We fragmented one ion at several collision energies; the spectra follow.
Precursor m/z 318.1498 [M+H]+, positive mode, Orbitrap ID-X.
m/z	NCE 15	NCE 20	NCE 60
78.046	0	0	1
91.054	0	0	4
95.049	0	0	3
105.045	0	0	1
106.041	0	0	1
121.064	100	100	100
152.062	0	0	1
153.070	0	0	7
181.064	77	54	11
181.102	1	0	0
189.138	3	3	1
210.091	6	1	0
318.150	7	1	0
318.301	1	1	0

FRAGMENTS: 181.064 C13H9O+
FORMULA: C21H19NO2
SMILES: C(NC(=O)c1ccccc1-c1ccccc1)c1ccc(OC)cc1
